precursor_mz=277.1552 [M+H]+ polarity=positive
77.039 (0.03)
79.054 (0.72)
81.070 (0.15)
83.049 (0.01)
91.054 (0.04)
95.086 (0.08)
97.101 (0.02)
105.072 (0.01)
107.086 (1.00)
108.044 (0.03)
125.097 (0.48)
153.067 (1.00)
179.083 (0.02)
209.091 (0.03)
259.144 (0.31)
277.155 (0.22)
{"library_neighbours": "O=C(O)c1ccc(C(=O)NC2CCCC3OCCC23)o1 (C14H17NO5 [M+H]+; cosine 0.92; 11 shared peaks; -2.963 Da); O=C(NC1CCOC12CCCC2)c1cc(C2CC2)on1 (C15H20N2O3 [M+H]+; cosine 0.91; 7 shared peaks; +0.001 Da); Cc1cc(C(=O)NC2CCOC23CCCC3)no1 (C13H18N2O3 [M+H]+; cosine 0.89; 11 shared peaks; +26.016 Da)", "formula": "C15H20N2O3", "fragments": "259.144 C15H19N2O2+; 153.067 C7H9N2O2+; 125.097 C8H13O+; 107.086 C8H11+; 95.086 C7H11+; 91.054 C7H7+; 81.070 C6H9+; 79.054 C6H7+", "neutral_losses": "H2O (water) to 259.144", "rdbe": "7", "smiles": "n1oc(C(=O)NC2CCOC23CCCC3)cc1C1CC1", "instrument": "Bruker timsTOF Pro 2", "collision_energy": "20 eV", "ccs": "167.7"}
